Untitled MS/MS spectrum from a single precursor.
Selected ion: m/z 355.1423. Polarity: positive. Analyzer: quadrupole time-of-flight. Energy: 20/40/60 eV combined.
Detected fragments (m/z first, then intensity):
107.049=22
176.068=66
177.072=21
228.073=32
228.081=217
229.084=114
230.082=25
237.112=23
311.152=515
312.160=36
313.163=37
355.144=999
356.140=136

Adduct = [M+Na]+
Neutral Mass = 332.1536
Precursor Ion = C18H21FN2NaO3+
Fragments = 311.152 C17H21FN2NaO+; 176.068 C8H11NNaO2+
Neutral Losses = CO2 (carbon dioxide) to 311.152
Formula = C18H21FN2O3
Smiles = O=C(O)C1CCC(C(=O)N2CCc3ccc(F)cc3C2)N1C1CC1
